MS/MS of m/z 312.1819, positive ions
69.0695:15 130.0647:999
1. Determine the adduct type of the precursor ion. [M+H]+
2. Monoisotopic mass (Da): 311.1746
3. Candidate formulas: C17H21N5O (0.0 ppm), C14H30FNOS2 (-2.1 ppm), C9H25N7O3S (+2.1 ppm), C14H22FN5O2 (-3.6 ppm), C12H21F4N5 (+4.2 ppm); 9 CHNOPSFCl formulas within 5 ppm
4. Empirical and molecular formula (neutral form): C17H21N5O
5. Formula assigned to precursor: C17H22N5O+
6. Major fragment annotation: 130.0647 C9H8N+
7. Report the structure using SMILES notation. CC(C)C(Cn1ccnn1)NC(=O)Cn1ccc2ccccc21
8. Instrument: Orbitrap ID-X
9. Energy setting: NCE 60
